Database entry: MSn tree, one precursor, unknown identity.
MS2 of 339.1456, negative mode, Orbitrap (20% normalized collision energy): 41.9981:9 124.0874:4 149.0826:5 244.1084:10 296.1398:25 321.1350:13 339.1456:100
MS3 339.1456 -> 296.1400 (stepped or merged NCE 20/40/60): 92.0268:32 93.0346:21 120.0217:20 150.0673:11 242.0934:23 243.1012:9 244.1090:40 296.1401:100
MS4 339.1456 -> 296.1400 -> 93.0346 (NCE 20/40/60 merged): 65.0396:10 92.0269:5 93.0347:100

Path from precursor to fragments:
C18H19N4O3- -(CHNO)-> C17H18N3O2- -(C11H13N3O)-> C6H5O-
Adduct: [M-H]-
Formula: C18H20N4O3
Smiles: C#CCCOc1ccc(C(=O)Nc2c(C(N)=O)n[nH]c2C(C)C)cc1
